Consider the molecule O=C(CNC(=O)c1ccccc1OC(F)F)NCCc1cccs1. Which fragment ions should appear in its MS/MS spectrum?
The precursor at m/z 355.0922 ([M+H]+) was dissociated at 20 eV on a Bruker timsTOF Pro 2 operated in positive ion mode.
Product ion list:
mz|RA
111.027|48
128.054|83
140.053|2
168.049|4
171.026|95
200.052|61
228.047|100
315.082|8
CCS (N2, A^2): 178.0
